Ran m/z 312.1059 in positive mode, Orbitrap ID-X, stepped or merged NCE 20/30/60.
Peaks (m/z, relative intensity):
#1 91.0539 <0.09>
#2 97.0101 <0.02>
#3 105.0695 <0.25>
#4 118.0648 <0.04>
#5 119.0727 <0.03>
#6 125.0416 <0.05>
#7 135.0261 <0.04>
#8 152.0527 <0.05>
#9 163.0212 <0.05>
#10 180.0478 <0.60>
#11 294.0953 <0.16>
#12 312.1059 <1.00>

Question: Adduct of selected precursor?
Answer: [M+H]+
Question: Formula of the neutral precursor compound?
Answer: C18H17NO2S
Question: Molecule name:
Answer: 2-(2-phenylethyl)-5,6,7,8-tetrahydro-4H-[1]benzothieno[2,3-d][1,3]oxazin-4-one
Question: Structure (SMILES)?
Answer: c1(=O)oc(CCc2ccccc2)nc2sc3c(c12)CCCC3
